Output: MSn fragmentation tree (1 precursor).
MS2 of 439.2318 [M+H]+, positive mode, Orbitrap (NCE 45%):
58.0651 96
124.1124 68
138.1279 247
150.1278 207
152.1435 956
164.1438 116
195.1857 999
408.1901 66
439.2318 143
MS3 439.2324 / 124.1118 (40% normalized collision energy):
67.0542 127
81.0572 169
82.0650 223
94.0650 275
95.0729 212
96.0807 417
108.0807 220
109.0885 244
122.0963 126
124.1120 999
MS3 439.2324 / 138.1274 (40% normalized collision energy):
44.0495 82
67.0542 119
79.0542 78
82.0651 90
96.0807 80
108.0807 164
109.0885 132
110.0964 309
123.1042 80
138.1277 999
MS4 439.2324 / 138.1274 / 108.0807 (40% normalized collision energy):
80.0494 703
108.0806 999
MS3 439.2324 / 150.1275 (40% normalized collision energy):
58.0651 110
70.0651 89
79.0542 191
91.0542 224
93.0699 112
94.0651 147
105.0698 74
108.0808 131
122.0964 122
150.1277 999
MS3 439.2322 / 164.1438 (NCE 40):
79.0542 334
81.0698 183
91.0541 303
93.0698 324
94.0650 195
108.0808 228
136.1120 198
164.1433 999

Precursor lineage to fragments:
C22H30F3N4O2+, minus C14H16F3N3O2 gives C8H14N+
C22H30F3N4O2+, minus C13H14F3N3O2 gives C9H16N+, minus C2H6 gives C7H10N+
C22H30F3N4O2+, minus C12H14F3N3O2 gives C10H16N+
C22H30F3N4O2+, minus C11H12F3N3O2 gives C11H18N+
- Neutral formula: C22H29F3N4O2
- Inferred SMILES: C1C(=O)Nc2cc(C(F)(F)F)ccc2N1C(=O)C(C)N1CCCC2(CCN(C)CC2)C1
